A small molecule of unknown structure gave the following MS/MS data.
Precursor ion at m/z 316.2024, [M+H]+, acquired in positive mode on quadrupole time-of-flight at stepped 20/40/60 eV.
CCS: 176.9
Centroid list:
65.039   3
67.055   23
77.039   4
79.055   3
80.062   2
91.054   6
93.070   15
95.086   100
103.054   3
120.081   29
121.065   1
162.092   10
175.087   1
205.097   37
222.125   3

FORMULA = C18H25N3O2
SMILES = CC(=O)Nc1ccc(CCNC(=O)NC(C2CC2)C2CC2)cc1
NAME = N-[4-(2-{[(dicyclopropylmethyl)carbamoyl]amino}ethyl)phenyl]acetamide
